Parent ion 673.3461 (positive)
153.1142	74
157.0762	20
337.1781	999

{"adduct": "[2M+H]+", "neutral_mass": "336.1699", "formula": "C18H20N6O", "smiles": "CCc1nnc2n1CCN(C(=O)Cc1cnn(-c3ccccc3)c1)C2", "instrument": "Bruker timsTOF Pro 2", "collision_energy": "20/40/60 eV combined", "ccs": "243.1"}
